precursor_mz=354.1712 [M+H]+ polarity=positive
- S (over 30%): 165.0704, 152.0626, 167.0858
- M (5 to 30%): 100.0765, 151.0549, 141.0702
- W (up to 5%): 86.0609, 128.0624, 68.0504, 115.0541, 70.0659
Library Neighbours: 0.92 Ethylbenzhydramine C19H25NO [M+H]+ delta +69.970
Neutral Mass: 353.1627
Formula: C21H23NO4
Precursor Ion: C21H24NO4+
Fragments: 167.0858 C13H11+; 165.0704 C13H9+; 100.0765 C5H10NO+
Smiles: COC1(C(=O)O)CCN(C(=O)CC(c2ccccc2)c2ccccc2)C1
Name: 1-(3,3-diphenylpropanoyl)-3-methoxypyrrolidine-3-carboxylic acid
Instrument: Bruker timsTOF Pro 2
Collision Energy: 60 eV
